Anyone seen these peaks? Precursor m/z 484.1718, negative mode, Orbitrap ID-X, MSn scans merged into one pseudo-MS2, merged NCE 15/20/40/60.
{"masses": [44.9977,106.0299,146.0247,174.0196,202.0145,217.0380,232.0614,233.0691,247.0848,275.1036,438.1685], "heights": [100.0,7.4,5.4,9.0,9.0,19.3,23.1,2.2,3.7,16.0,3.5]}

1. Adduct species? [M+HCOO]-
2. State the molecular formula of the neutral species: C23H25N3O6
3. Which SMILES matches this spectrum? COc1cccc(CNC(=O)Cn2nc(-c3cc(OC)c(OC)c(OC)c3)ccc2=O)c1
